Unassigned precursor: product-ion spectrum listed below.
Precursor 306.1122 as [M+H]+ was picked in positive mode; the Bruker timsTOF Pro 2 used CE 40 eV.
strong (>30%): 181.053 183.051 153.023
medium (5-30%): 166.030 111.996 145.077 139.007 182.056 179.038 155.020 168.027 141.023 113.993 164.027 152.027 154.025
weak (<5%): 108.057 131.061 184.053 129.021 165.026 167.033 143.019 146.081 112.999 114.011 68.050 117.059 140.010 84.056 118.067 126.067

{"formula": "C14H16ClN5O", "smiles": "CC(=O)Nc1ccn(C2CCN(c3ncccc3Cl)C2)n1", "name": "N-{1-[1-(3-chloropyridin-2-yl)pyrrolidin-3-yl]-1H-pyrazol-3-yl}acetamide"}
